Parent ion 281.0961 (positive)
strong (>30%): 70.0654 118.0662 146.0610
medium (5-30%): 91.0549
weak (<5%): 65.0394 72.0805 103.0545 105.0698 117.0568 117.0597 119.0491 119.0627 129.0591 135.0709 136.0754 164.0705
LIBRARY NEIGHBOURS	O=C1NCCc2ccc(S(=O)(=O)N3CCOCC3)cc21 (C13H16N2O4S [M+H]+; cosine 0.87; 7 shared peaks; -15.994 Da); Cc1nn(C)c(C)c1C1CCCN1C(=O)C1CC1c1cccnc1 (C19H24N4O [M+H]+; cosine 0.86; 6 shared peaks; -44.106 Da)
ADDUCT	[M+H]+
NEUTRAL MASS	280.0882
CANDIDATE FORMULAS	C7H15F3N2O6 (+2.2 ppm), C13H16N2O3S (+2.4 ppm), C12H21ClO3S (-4.2 ppm); 34 CHNOPSFCl formulas within 10 ppm
FORMULA	C13H16N2O3S
DIAGNOSTIC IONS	91.0549 = benzyl/tropylium; 70.0654 = pyrrolinium (proline/pyrrolidine immonium)
SMILES	O=C1NCCc2ccc(S(=O)(=O)N3CCCC3)cc21
INSTRUMENT	Bruker timsTOF Pro 2
COLLISION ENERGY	40 eV
CCS	166.0
